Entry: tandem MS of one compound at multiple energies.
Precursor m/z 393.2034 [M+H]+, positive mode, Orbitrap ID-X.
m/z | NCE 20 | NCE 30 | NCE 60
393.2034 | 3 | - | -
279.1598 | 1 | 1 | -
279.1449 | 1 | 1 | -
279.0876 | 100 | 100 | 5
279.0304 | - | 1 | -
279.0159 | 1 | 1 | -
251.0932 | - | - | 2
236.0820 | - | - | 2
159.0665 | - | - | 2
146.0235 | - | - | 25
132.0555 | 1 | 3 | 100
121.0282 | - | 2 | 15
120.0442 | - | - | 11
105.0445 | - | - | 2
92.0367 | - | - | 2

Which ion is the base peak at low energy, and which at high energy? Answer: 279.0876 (C15H11N4O2+) and 132.0555 (C7H6N3+), respectively.
Fragments	279.0876 C15H11N4O2+; 146.0235 C8H4NO2+; 132.0555 C7H6N3+; 120.0442 C7H6NO+
Formula	C21H24N6O2
Smiles	CCN1CCN(C(=O)c2ccc(NC(=O)c3nc(C)nc4[nH]ccc34)cc2)CC1
